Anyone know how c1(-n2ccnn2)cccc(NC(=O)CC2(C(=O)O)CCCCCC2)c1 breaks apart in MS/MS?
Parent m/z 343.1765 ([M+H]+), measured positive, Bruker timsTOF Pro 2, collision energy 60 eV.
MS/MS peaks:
**abundant (30-100%)** 160.075 [C10H10NO+], 187.062 [C9H7N4O+], 201.078 [C10H9N4O+]
**less abundant (5-30%)** 75.024 [C6H3+], 89.040, 90.035 [C6H4N+], 91.042 [C6H5N+], 91.055, 92.051 [C6H6N+], 93.058 [C6H7N+], 95.087 [C7H11+], 104.050 [C7H6N+], 116.050 [C8H6N+], 119.037, 131.062, 132.045 [C8H6NO+], 133.053, 133.064 [C9H9O+], 159.079, 173.083 [C9H9N4+]
